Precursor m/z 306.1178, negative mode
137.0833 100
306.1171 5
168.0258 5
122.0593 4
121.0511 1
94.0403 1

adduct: [M-H]-
formula: C14H15F2N5O
smiles: CN(C)c1ncncc1NC(=O)NCc1cc(F)ccc1F
name: 1-[(2,5-difluorophenyl)methyl]-3-[4-(dimethylamino)pyrimidin-5-yl]urea
instrument: Bruker timsTOF Pro 2
collision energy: 20 eV
ccs: 170.8
